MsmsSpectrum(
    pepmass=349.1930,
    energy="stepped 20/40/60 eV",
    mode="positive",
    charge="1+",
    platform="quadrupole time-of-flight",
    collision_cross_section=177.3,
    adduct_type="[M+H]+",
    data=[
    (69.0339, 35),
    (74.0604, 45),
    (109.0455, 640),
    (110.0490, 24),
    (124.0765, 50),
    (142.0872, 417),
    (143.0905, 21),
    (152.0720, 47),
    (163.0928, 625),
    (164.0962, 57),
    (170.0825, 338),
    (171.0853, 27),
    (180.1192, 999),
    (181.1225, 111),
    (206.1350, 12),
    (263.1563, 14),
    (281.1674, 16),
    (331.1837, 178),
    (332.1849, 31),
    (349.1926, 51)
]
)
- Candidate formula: C19H25FN2O3
- SMILES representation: CC(O)C(NC(=O)C1CC1)C(=O)NC1CCCC1c1ccc(F)cc1
- Which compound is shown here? 2-(cyclopropylformamido)-N-[2-(4-fluorophenyl)cyclopentyl]-3-hydroxybutanamide
